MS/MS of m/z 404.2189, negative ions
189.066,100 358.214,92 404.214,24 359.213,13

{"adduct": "[M+HCOO]-", "candidate_formulas": "C20H29N3O3 (-0.5 ppm), C15H32F3N3OS (-3.1 ppm), C13H26FN9O2 (+3.8 ppm), C12H30FN5O6 (+7.5 ppm), C17H33N3O3S (-9.9 ppm); 27 CHNOPSFCl formulas within 10 ppm", "formula": "C20H29N3O3", "fragments": "358.214 C20H28N3O3-; 189.066 C10H9N2O2-", "smiles": "NC(=O)c1cccc(CCNC(=O)N2CCC(OC3CCCC3)CC2)c1", "instrument": "Bruker timsTOF Pro 2", "collision_energy": "20 eV", "ccs": "198.7"}
